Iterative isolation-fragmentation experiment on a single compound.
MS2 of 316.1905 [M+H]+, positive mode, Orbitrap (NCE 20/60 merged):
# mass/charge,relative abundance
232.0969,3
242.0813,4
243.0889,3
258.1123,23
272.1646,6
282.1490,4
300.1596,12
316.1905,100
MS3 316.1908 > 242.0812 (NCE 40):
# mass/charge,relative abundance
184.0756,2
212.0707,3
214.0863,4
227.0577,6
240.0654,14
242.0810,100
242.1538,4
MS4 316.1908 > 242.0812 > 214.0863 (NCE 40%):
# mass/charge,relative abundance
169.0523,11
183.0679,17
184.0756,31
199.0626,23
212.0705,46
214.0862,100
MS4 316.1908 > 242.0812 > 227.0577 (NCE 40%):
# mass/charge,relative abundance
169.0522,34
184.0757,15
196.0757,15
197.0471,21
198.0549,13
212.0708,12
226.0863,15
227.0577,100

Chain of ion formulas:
C19H26NO3+ -(C5H14)-> C14H12NO3+ -(CO)-> C13H12NO2+
C19H26NO3+ -(C5H14)-> C14H12NO3+ -(CH3)-> C13H9NO3+
Question: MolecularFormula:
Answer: C19H25NO3
Question: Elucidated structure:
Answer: C1Cc2cc(OC)c(OC)cc2C2=CC(=O)C(CC(C)C)CN12
